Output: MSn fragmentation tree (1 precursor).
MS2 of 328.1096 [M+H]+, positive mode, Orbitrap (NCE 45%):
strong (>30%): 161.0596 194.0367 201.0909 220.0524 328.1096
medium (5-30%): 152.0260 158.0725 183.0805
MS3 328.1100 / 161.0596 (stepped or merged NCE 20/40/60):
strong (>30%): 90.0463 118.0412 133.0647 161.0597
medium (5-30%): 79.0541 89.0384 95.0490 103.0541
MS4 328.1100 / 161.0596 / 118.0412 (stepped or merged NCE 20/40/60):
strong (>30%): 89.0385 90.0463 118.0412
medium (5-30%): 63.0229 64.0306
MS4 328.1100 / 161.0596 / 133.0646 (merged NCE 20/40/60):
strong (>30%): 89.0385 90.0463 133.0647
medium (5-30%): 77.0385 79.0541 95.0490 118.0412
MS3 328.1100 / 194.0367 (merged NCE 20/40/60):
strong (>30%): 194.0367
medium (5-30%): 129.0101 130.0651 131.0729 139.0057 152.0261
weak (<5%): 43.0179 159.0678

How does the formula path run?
C19H19ClNO2+, minus C9H10ClN gives C10H9O2+, minus C2H3O gives C8H6O+
C19H19ClNO2+, minus C9H10ClN gives C10H9O2+, minus CO gives C9H9O+
C19H19ClNO2+, minus C9H10O gives C10H9ClNO+
Composition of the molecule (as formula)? C19H18ClNO2
Please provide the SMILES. COc1ccc(C2CC(=O)C=C(Nc3ccc(Cl)cc3)C2)cc1
